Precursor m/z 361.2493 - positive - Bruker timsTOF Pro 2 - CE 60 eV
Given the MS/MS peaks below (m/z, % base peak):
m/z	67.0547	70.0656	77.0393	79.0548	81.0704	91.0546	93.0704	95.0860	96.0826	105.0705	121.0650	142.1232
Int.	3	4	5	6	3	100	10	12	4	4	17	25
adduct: [M+H]+
formula: C21H32N2O3
smiles: COc1ccccc1CC(NC(=O)N1CCC(C2CCOC2)C1)C(C)C
name: N-[1-(2-methoxyphenyl)-3-methylbutan-2-yl]-3-(oxolan-3-yl)pyrrolidine-1-carboxamide
